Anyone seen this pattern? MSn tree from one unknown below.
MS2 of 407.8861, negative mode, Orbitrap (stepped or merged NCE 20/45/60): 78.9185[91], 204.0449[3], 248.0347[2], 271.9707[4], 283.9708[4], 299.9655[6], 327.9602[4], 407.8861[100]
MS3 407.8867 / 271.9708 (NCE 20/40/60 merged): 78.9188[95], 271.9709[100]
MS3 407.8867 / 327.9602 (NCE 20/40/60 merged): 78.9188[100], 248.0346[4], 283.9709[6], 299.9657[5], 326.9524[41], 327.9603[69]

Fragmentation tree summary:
C15H8Br2NO3-, minus C2HBrO2 gives C13H7BrNO-
C15H8Br2NO3-, minus BrH gives C15H7BrNO3-
1. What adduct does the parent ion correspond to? [M-H]-
2. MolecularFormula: C15H9Br2NO3
3. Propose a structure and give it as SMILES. O=C1Nc2ccc(Br)cc2C1=Cc1cc(O)c(O)c(Br)c1
4. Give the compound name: LC3-mHTT-IN-AN1
